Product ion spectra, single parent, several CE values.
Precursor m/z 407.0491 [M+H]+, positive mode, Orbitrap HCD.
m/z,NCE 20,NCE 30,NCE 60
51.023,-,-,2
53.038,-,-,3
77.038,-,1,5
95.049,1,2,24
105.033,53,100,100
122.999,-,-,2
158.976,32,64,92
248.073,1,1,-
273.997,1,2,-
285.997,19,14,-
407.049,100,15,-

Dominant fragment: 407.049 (C18H17Cl2N4OS+) at low energy, 105.033 (C7H5O+) at high energy.
Molecular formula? C18H16Cl2N4OS
Identify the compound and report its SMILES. Cn1c(CNC(=O)c2ccccc2)nnc1SCc1ccc(Cl)c(Cl)c1
